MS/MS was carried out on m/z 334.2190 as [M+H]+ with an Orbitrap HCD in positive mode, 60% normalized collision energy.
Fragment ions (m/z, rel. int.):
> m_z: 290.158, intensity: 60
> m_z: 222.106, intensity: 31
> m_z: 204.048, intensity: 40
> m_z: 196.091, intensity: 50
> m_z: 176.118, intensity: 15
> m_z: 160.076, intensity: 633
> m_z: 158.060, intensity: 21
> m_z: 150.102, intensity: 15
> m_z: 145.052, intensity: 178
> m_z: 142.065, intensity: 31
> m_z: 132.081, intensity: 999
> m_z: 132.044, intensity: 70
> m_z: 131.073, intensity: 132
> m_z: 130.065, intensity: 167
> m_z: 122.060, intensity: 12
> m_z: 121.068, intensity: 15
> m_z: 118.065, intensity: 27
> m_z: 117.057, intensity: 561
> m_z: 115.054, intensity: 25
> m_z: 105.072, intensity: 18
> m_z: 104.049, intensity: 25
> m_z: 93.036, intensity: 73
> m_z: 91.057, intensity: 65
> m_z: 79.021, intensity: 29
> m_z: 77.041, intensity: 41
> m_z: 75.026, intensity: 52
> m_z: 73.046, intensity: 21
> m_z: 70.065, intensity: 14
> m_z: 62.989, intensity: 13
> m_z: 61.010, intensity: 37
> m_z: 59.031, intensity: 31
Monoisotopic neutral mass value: 333.2124
Identify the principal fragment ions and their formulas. 160.076 C10H10NO+; 145.052 C9H7NO+; 142.065 C10H8N+; 132.081 C9H10N+; 132.044 C8H6NO+; 131.073 C9H9N+; 130.065 C9H8N+; 117.057 C8H7N+
m/z 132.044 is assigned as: C8H6NO+
What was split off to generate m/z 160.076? C9H22OSi
Formula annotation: C19H31NO2Si
Unsaturation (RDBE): 6
Substructures: ketone; pyridine
Deduced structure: CC(C)[Si](OC1CCCC(=O)c2cccnc21)(C(C)C)C(C)C
